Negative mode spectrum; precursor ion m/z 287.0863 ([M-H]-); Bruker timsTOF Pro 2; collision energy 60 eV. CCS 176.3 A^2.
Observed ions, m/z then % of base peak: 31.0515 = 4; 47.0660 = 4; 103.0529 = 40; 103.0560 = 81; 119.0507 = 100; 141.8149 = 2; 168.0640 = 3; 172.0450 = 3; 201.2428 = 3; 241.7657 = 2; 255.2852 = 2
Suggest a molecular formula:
C15H16N2O2S
Give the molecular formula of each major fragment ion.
103.0560 C8H7-
What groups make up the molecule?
sulfonamide, benzene ring, pyridine
Q: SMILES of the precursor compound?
C=Cc1ccc(S(=O)(=O)NC(C)c2cccnc2)cc1
